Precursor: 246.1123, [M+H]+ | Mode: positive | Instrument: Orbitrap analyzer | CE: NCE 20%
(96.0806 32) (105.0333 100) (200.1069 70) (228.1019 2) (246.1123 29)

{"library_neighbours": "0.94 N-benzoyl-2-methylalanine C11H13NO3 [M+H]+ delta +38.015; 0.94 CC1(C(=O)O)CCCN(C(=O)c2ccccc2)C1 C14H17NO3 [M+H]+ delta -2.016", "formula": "C14H15NO3", "precursor_ion": "C14H16NO3+", "fragments": "200.1069 C13H14NO+; 105.0333 C7H5O+; 96.0806 C6H10N+", "neutral_losses": "CH2O2 (formic acid (or H2O + CO)) to 200.1069", "smiles": "O=C(O)C1C2CCC(C2)N1C(=O)c1ccccc1"}
